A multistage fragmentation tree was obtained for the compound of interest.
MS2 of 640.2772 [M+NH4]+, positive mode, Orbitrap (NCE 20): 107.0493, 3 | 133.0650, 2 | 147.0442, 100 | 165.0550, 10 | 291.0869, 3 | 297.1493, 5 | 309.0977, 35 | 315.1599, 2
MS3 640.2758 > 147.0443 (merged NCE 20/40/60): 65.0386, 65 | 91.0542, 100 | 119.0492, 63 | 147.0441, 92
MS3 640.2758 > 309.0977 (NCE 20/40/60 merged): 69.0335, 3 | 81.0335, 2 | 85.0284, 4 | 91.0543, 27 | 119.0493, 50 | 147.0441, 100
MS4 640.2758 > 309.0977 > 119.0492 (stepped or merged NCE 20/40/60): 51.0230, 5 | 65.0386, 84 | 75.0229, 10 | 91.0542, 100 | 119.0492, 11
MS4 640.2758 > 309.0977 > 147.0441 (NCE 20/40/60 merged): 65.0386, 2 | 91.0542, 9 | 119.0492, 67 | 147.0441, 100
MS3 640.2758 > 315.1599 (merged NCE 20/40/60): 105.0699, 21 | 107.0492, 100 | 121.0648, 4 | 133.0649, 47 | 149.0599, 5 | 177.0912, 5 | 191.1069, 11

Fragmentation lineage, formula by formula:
C34H42NO11+ -(C25H35NO9)-> C9H7O2+
C34H42NO11+ -(C19H25NO4)-> C15H17O7+ -(C7H10O6)-> C8H7O+
C34H42NO11+ -(C19H25NO4)-> C15H17O7+ -(C6H10O5)-> C9H7O2+
C34H42NO11+ -(C15H19NO7)-> C19H23O4+
Formula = C34H38O11
Smiles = O=C(CCc1ccc(O)cc1)CC(CCc1ccc(O)cc1)OC1OC(COC(=O)C=Cc2ccc(O)cc2)C(O)C(O)C1O
